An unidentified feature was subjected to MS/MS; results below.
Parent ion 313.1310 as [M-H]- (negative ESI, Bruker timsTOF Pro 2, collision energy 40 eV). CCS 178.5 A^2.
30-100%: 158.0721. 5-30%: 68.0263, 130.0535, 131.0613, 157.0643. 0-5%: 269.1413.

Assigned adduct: [M-H]-. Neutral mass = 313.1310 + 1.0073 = 314.1383 Da.
Filtering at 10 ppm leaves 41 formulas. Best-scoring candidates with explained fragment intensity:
C16H18N4O3 +1.2 ppm, 100%
C13H19FN4O4 -2.4 ppm, 100%
C14H23N2O4P -4.0 ppm, 100%
Candidate C16H18N4O3 preferred (+1.2 ppm, RDBE 10); candidates such as C13H19FN4O4 achieve the same coverage only with more heteroatom kinds.
Sub-formulas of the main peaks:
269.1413 C15H17N4O-, loss of carbon dioxide (CO2)
158.0721 C9H8N3-, loss of C7H9NO3
157.0643 C11H9O-, loss of C5H8N4O2
68.0263 C2H2N3-, loss of C14H15NO3
Parts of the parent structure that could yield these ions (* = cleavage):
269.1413 *C1CCCN(C(=O)c2ccc(-n3cncn3)cc2C)C1
158.0721 *c1ccc(-n2cncn2)cc1C
68.0263 *n1cncn1
Verdict: Cc1cc(-n2cncn2)ccc1C(=O)N1CCCC(C(=O)O)C1 (formula C16H18N4O3).
